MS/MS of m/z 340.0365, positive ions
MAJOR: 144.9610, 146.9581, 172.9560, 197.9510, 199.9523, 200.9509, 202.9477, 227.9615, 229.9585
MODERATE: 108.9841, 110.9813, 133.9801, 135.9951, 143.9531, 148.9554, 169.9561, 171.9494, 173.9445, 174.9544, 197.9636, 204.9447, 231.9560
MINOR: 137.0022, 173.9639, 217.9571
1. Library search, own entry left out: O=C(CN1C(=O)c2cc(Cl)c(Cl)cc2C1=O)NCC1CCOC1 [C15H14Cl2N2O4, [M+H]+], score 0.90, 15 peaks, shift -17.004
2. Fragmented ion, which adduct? [M+H]+
3. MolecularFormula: C13H11Cl2N5O2
4. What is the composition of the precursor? C13H12Cl2N5O2+
5. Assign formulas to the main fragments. 227.9615 C9H4Cl2NO2+, 200.9509 C8H3Cl2O2+, 144.9610 C6H3Cl2+
6. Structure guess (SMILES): CCCn1nnnc1CN1C(=O)c2cc(Cl)c(Cl)cc2C1=O
7. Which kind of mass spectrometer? Bruker timsTOF Pro 2
8. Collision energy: 60 eV
9. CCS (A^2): 173.0
